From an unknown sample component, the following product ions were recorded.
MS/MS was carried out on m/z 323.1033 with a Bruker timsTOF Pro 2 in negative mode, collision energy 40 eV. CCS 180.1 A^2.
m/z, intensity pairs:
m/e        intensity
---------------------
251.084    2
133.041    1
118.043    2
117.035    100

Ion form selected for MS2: [M-H]-
Assign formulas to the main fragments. 117.035 C8H5O-
Determine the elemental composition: C18H16N2O4
What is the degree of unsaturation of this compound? 12
Structure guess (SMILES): c1cccc2c(C(=O)N(CCC(=O)O)Cc3cccnc3)coc12
